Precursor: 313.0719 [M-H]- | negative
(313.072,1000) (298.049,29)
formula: C17H14O6
class: Phenylpropanoids and polyketides / Flavonoids
groups: phenol; methoxy; benzene ring
name: 5,7-Dimethoxyluteolin
smiles: COc1cc(OC)c2c(=O)cc(-c3ccc(O)c(O)c3)oc2c1
instrument: Orbitrap ID-X
collision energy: NCE 20
